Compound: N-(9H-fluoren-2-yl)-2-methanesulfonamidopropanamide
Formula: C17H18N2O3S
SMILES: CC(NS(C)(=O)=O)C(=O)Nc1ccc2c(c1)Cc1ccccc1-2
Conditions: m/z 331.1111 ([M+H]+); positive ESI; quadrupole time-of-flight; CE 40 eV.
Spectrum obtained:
strong (>30%): 182.097
medium (5-30%): 122.027 165.070 180.081 181.089
weak (<5%): 124.023 167.075 192.082 193.089 208.112
